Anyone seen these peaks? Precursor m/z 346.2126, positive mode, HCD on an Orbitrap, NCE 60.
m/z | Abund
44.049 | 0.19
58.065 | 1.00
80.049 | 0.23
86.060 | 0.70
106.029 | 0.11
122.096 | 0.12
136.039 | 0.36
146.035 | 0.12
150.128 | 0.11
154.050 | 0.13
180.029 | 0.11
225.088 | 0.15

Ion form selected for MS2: [M+H]+. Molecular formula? C19H27N3O3. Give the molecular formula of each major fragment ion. 150.128 C10H16N+, 136.039 C7H6NO2+, 122.096 C8H12N+, 106.029 C6H4NO+, 86.060 C4H8NO+, 80.049 C5H6N+, 58.065 C3H8N+, 44.049 C2H6N+. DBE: 8. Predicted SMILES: O=C(c1cccn(CC(=O)N(C)C)c1=O)N1CCCC(C2CCC2)C1.
